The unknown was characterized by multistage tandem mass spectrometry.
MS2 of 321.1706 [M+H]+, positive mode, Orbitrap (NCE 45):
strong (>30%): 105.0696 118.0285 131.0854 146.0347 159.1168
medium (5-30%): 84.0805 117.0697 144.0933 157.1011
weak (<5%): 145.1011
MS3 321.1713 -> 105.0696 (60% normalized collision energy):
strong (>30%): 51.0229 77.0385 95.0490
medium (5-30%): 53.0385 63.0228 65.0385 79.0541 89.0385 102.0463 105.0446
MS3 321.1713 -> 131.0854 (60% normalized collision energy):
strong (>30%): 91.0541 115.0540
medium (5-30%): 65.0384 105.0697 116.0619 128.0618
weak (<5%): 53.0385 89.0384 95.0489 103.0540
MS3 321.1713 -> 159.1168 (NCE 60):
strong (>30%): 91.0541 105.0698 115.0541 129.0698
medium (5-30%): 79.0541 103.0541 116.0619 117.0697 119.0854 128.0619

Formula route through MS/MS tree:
C19H21N4O+ -(C11H12N4O)-> C8H9+
C19H21N4O+ -(C9H10N4O)-> C10H11+
C19H21N4O+ -(C7H6N4O)-> C12H15+
Q: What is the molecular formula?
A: C19H20N4O
Q: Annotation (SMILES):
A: Cc1ccccc1C1CCN(C(=O)c2ccc3n[nH]nc3c2)CC1
